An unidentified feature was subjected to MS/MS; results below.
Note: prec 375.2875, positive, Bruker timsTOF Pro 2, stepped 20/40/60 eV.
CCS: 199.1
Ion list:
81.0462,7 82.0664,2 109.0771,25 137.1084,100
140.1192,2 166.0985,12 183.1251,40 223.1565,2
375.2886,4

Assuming [M+H]+, what neutral mass results? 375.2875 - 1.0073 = 374.2802 Da.
My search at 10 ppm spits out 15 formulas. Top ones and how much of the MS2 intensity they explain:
C17H35FN6O2 -0.9 ppm, 93%
C20H34N6O +2.2 ppm, 100%
C18H39N4O2P -2.2 ppm, 93%
Record: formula C20H34N6O; mass accuracy +2.2 ppm; RDBE 7; chosen by fragment support.
MS2 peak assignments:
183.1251 C8H15N4O+, loss of C12H20N2
166.0985 C8H12N3O+, loss of C12H23N3
137.1084 C8H13N2+, loss of C12H22N4O
109.0771 C6H9N2+, loss of C14H26N4O
81.0462 C4H5N2+, loss of C16H30N4O
Product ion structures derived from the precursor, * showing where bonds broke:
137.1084 *C(CC)c1cnn(CC)c1
81.0462 *Cn1cc(*)cn1
Answer: 3-(1,3-di-tert-butyl-1H-pyrazol-5-yl)-1-[1-(1-ethyl-1H-pyrazol-4-yl)propyl]urea; C20H34N6O; CCC(NC(=O)Nc1cc(C(C)(C)C)nn1C(C)(C)C)c1cnn(CC)c1
